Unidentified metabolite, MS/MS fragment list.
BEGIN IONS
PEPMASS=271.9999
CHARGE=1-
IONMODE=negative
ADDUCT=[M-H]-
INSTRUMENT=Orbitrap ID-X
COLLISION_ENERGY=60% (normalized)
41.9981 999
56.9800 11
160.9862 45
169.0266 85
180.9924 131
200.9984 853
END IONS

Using [M-H]-, the arithmetic 271.9999 + 1.0073 gives 273.0072 Da for M.
Tolerance 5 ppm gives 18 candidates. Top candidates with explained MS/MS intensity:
C11H6F3NO2S +0.2 ppm, 100%
C8H13ClFNO2S2 +4.2 ppm, 100%
C7H13FNO3PS2 +4.9 ppm, 96%
Rather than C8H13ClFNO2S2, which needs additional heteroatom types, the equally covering C11H6F3NO2S is selected (+0.2 ppm, RDBE 8).
Identify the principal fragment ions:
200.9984 C9H4F3S-, loss of C2HNO2
180.9924 C9H3F2S-, loss of C2H2FNO2
169.0266 C9H4F3-, loss of C2HNO2S
160.9862 C9H2FS-, loss of C2H3F2NO2
41.9981 CNO-, loss of C10H5F3OS; cyanate
Parts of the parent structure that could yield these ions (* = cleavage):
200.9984 *SC(*)=Cc1cccc(C(F)(F)F)c1
169.0266 *C(*)=Cc1cccc(C(F)(F)F)c1
So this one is TCS-PIM-1-4a, C11H6F3NO2S, with SMILES O=C1NC(=O)C(=Cc2cccc(C(F)(F)F)c2)S1.
What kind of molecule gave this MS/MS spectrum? Benzene and substituted derivatives / Trifluoromethylbenzenes
